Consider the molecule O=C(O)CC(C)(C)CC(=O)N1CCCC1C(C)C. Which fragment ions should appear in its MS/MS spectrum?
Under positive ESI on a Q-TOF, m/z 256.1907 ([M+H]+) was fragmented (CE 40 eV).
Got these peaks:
mz <- c(83.0497, 84.0812, 95.0860, 97.0651, 97.1018, 98.0976, 114.0920, 114.1282, 126.0919, 140.1074, 142.0866, 210.1857)
y <- c(0.29, 0.17, 0.10, 0.09, 0.15, 0.16, 0.54, 0.18, 0.14, 0.31, 0.26, 1.00)
